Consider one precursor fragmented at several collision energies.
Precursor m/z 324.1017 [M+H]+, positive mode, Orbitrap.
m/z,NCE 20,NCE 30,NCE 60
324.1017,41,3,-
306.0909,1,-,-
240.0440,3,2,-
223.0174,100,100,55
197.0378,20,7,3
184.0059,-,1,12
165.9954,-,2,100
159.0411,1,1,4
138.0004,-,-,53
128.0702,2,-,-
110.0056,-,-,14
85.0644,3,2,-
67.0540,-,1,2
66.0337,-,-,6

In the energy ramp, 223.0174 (C9H7N2O3S+) starts as the base peak and 165.9954 (C7H4NO2S+) ends as it.
1. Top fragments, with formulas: 223.0174 C9H7N2O3S+; 197.0378 C8H9N2O2S+; 165.9954 C7H4NO2S+
2. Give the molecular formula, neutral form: C14H17N3O4S
3. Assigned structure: Cn1c(=O)c2cc(C(=O)NCC3CCCO3)sc2n(C)c1=O
